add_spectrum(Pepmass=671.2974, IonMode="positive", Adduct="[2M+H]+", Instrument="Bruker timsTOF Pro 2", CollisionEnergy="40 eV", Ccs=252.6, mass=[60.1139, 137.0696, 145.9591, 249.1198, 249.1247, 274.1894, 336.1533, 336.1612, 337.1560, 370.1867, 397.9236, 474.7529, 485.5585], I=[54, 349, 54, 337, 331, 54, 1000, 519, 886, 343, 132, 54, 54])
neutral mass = 335.1445
formula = C17H19F2N3O2
smiles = CC(C)n1cc(C(=O)N2CCOC(c3ccc(F)c(F)c3)C2)cn1
